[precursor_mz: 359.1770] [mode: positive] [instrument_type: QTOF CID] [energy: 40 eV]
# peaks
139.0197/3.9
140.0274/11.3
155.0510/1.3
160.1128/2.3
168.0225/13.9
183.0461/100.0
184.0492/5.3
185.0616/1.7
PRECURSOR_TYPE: [M+H]+. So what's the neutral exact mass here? 358.1693. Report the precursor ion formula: C20H24FN2O3+. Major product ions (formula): 183.0461 C9H8FO3+; 140.0274 C7H5FO2+; 139.0197 C7H4FO2+. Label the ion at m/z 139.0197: C7H4FO2+. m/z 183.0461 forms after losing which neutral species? C11H16N2. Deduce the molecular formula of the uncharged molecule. C20H23FN2O3. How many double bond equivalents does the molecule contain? 10. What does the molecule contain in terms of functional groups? amide, methoxy, aniline nitrogen, benzene ring, aryl fluoride. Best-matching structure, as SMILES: COc1ccc(F)c(C(=O)NCC2Cc3ccccc3N(C)C2)c1OC. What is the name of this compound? 6-fluoro-2,3-dimethoxy-N-[(1-methyl-1,2,3,4-tetrahydroquinolin-3-yl)methyl]benzamide.
